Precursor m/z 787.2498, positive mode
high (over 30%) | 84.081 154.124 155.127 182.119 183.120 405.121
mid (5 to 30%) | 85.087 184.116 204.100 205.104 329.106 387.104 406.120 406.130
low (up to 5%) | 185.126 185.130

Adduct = [2M+Na]+
Neutral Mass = 382.1295
Formula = C18H23ClN2O5
Precursor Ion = C36H46Cl2N4NaO10+
Fragments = 204.100 C10H15NNaO2+; 182.119 C10H16NO2+; 154.124 C9H16NO+; 84.081 C5H10N+
Smiles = CCCC(=O)N1CCCCC1C(=O)Nc1ccc(OCC(=O)O)c(Cl)c1
Instrument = Bruker timsTOF Pro 2
Collision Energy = 60 eV
Ccs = 270.8
